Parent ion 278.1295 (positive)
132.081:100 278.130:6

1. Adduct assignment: [M+H]+
2. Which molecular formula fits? C17H15N3O
3. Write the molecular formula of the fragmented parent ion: C17H16N3O+
4. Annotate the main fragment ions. 132.081 C9H10N+
5. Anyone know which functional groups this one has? amide, aniline nitrogen, nitrile, benzene ring
6. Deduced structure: N#Cc1cccc(NC(=O)CN2CCc3ccccc32)c1
7. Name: N-(3-cyanophenyl)-2-(2,3-dihydro-1H-indol-1-yl)acetamide
8. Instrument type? Bruker timsTOF Pro 2
9. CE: 20 eV
10. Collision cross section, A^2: 173.5
